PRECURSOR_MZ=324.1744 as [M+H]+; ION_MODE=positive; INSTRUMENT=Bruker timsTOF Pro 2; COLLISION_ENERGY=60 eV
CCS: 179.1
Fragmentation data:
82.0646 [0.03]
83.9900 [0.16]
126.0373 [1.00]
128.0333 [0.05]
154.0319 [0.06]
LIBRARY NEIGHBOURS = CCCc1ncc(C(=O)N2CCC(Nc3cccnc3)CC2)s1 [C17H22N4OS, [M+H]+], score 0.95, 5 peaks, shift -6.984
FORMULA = C16H25N3O2S
FRAGMENTS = 154.0319 C7H8NOS+; 126.0373 C6H8NS+; 83.9900 C3H2NS+
SMILES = CCCc1ncc(C(=O)N2CC(C)C(N3CCOCC3)C2)s1
